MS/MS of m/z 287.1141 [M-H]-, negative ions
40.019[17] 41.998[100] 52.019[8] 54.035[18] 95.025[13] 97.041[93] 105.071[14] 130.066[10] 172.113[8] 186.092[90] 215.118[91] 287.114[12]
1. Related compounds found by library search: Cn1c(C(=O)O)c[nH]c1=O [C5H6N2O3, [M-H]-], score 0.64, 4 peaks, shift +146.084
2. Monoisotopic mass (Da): 288.1222
3. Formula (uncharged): C14H16N4O3
4. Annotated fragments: 130.066 C9H8N-, 105.071 C8H9-, 95.025 C4H3N2O-, 41.998 CNO-, 40.019 C2H2N-
5. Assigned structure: Cc1cccc(C)c1CNC(=O)c1cn(CC(=O)O)nn1
6. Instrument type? Orbitrap ID-X, MSn scans merged into one pseudo-MS2
7. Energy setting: merged NCE 15/20/40/60
